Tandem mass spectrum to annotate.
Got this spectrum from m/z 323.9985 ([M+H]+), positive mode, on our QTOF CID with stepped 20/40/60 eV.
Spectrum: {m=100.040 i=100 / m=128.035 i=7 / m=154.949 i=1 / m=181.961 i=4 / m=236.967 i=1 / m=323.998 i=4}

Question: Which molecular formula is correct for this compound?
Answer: C12H10BrN3O3
Question: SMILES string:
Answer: O=C1OCCN1Cc1nc(-c2cccc(Br)c2)no1
